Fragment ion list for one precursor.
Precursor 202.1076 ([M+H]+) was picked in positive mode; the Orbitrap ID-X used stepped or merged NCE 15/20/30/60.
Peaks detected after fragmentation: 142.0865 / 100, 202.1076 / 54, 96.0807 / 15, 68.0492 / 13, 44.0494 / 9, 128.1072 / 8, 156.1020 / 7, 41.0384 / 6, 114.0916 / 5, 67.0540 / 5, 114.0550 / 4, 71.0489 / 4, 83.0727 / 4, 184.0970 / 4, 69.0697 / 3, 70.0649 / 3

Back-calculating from [M+H]+, 202.1076 - 1.0073 yields a neutral mass of 201.1003 Da.
Only C9H15NO4 is consistent with the accurate mass at 5 ppm (+1.1 ppm, RDBE 3).
Here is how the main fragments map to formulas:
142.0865 C7H12NO2+, loss of acetic acid (C2H4O2)
128.1072 C7H14NO+, loss of C2H2O3
96.0807 C6H10N+, loss of C3H6O4
68.0492 C4H6N+, loss of C5H10O4
44.0494 C2H6N+, loss of C7H10O4
The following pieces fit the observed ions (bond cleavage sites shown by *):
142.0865 *N1CCCCC(OC)C1=O
Best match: 2-(3-methoxy-2-oxoazepan-1-yl)acetic acid (C9H15NO4), SMILES C1(OC)CCCCN(CC(=O)O)C1=O
